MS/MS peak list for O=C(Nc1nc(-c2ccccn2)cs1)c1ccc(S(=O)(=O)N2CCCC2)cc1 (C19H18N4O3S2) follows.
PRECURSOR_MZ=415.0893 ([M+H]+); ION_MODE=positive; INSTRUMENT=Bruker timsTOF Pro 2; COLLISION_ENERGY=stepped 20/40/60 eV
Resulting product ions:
- DOMINANT, >30%: 174.092; 238.054 [C11H12NO3S+]; 415.090 [C19H19N4O3S2+]
- INTERMEDIATE, 5-30%: 77.039 [C6H5+]; 105.034 [C7H5O+]; 146.097
- MINOR, <5%: 104.050 [C7H6N+]; 118.033 [C4H8NOS+]; 118.066; 131.073; 281.061; 397.079 [C19H17N4O2S2+]
